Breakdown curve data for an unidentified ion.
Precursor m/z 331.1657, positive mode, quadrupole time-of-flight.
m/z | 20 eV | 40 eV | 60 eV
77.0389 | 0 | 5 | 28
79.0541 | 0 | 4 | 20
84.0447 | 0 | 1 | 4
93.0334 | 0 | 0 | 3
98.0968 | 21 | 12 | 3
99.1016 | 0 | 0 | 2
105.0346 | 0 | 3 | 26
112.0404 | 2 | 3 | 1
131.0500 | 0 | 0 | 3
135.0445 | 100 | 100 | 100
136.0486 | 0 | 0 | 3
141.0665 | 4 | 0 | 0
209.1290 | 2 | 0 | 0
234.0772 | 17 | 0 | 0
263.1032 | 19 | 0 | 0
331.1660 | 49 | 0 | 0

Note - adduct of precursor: [M+H]+. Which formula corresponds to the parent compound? C18H22N2O4. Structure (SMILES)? O=C1CC(C(=O)NCc2cccc3c2OCO3)CN1C1CCCC1.
